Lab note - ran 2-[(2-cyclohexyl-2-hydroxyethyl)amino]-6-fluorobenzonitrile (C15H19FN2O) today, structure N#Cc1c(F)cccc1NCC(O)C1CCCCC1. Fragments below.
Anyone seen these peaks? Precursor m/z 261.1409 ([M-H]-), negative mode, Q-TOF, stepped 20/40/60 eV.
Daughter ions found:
strong (>30%): 120.025 261.141
medium (5-30%): 135.036 149.052
weak (<5%): 100.019 114.021 115.030 259.126
CCS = 164.4
